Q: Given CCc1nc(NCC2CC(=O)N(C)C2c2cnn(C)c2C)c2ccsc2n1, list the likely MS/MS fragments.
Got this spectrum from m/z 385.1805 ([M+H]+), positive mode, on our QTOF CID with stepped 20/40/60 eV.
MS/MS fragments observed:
192.060 | 999 C9H10N3S+; 385.182 | 445 C19H25N6OS+; 206.129 | 381 C11H16N3O+; 194.130 | 298 C10H16N3O+; 110.061 | 292 C6H8NO+; 163.033 | 227 C8H7N2S+; 135.092 | 186 C8H11N2+; 175.088 | 109 C10H11N2O+; 147.092 | 96 C9H11N2+; 109.077 | 89 C6H9N2+; 137.018 | 83 C6H5N2S+; 180.060 | 74 C8H10N3S+; 110.006 | 73; 149.108 | 69 C9H13N2+; 354.139 | 65 C18H20N5OS+; 194.056 | 57; 135.002 | 44 C6H3N2S+; 258.070 | 40 C13H12N3OS+; 163.088 | 39 C9H11N2O+
Collision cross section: 195.6
